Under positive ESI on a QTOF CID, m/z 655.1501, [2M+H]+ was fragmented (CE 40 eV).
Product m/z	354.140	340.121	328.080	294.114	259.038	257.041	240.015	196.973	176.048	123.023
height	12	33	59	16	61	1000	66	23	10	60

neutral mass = 327.0711
formula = C13H17N3O3S2
fragments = 257.041 C10H13N2O2S2+; 240.015 C10H10NO2S2+
smiles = CCNC(=O)NCCNS(=O)(=O)c1csc2ccccc12
